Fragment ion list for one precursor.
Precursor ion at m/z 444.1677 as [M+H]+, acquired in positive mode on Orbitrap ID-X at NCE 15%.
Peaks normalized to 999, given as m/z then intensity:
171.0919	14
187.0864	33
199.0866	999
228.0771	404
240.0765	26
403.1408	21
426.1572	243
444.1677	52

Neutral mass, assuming [M+H]+: 444.1677 - 1.0073 = 443.1604 Da.
Mass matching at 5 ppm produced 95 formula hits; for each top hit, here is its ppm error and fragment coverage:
C21H22FN5O5 -0.2 ppm, 100%
C22H26N3O5P -1.3 ppm, 100%
C24H21N5O4 +2.4 ppm, 100%
Tie-break: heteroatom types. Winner C24H21N5O4 (+2.4 ppm, RDBE 17); runner-up C21H22FN5O5 needs more element kinds.
Fragment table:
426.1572 C24H20N5O3+, loss of water (H2O)
228.0771 C12H10N3O2+, loss of C12H12N2O2
199.0866 C12H11N2O+, loss of C12H11N3O3
187.0864 C11H11N2O+, loss of C13H11N3O3
Likely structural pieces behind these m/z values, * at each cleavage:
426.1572 *C12CC3C(=O)NC(C)(c4nc5ccccc5c(=O)n43)N3C(C)C(=O)N(c4ccccc41)C32
228.0771 *C1C(=O)NC(*)(C)c2nc3ccccc3c(=O)n21
Biosynthetic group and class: Alkaloids; Anthranilic acid alkaloids; Quinazoline alkaloids
Conclusion: BRD-K35234321-001-01-9, C24H21N5O4, c1ccc2c(=O)n3c(nc2c1)C1(C)NC(=O)C3CC2(O)c3ccccc3N3C(=O)C(C)N1C32.
